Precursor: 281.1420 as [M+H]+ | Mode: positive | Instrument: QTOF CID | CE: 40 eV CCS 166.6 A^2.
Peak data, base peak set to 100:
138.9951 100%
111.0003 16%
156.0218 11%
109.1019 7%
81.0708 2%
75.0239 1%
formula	C15H21ClN2O
groups	amide, primary amine, benzene ring, aryl chloride
smiles	C1CCCCCC1(N)CNC(=O)c1ccccc1Cl
